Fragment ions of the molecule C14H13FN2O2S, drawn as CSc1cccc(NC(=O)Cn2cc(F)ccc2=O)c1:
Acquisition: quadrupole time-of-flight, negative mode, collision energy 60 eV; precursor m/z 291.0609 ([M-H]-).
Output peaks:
strong (>30%): 112.020
medium (5-30%): 78.035 79.019 92.014 98.017 106.030 123.014 150.001
weak (<5%): 85.011 96.003 99.027 105.022
CCS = 168.7
